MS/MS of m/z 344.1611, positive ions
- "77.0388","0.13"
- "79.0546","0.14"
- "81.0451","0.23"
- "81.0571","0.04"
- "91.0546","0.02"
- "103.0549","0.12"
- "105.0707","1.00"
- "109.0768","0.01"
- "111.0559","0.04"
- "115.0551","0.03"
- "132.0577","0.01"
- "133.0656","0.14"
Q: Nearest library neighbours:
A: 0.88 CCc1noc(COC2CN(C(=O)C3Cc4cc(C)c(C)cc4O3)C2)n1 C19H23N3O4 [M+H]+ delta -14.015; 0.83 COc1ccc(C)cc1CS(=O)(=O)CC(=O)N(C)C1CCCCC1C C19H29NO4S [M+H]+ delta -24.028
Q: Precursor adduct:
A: [M+H]+
Q: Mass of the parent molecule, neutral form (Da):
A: 343.1532
Q: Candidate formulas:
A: C15H22FN3O5 (-1.5 ppm), C18H21N3O4 (+1.8 ppm), C10H26ClN7O2S (-5.5 ppm), C12H30N3O2PS2 (+6.2 ppm); 50 CHNOPSFCl formulas within 10 ppm
Q: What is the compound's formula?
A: C18H21N3O4
Q: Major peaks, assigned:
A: 105.0707 C8H9+, 81.0451 C4H5N2+, 79.0546 C6H7+
Q: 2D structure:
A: CCc1noc(COC2CN(C(=O)C3Cc4cccc(C)c4O3)C2)n1
Q: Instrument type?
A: Bruker timsTOF Pro 2
Q: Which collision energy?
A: 60 eV
Q: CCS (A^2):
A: 171.3
